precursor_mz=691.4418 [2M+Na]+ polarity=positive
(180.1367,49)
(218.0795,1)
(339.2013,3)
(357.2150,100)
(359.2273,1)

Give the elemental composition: C19H30N2O3. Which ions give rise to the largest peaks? 357.2150 C19H30N2NaO3+, 180.1367 C9H19NNaO+. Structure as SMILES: c1ccc(OC)c(CCNC(=O)N(C)CC2(O)CCCCCC2)c1. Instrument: Bruker timsTOF Pro 2. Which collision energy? 60 eV. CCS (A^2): 258.6.
